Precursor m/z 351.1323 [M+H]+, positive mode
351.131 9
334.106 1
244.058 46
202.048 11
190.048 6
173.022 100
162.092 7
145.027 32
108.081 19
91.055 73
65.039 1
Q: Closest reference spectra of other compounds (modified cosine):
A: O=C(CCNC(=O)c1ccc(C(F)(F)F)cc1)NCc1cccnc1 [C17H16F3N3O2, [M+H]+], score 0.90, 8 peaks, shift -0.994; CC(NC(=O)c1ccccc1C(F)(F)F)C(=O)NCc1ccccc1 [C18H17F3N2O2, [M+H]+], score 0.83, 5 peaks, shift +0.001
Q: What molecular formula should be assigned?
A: C18H17F3N2O2
Q: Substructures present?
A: amide; benzene ring; trifluoromethyl
Q: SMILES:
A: O=C(CCNC(=O)c1cccc(C(F)(F)F)c1)NCc1ccccc1
Q: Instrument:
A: Bruker timsTOF Pro 2
Q: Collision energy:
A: 20/40/60 eV combined
Q: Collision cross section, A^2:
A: 188.5
